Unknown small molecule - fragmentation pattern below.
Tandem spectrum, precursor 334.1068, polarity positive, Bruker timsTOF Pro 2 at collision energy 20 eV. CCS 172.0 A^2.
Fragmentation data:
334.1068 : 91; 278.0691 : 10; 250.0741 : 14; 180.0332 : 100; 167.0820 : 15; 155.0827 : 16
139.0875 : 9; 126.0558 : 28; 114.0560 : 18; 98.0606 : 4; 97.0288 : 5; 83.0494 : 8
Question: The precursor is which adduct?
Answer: [M+H]+
Question: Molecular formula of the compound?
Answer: C15H16ClN5O2
Question: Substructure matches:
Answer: aniline nitrogen; nitrile; pyridine; aryl chloride
Question: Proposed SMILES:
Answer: Cc1noc(C2OCCC2CNc2nc(C)c(C#N)cc2Cl)n1
